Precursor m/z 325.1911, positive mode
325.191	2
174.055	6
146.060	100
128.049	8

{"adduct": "[M+H]+", "neutral_mass": "324.1838", "formula": "C20H24N2O2", "smiles": "O=C(c1nccc2ccccc12)N1CCC(C2CCOCC2)CC1", "name": "1-[4-(oxan-4-yl)piperidine-1-carbonyl]isoquinoline", "instrument": "Orbitrap ID-X", "collision_energy": "NCE 45"}
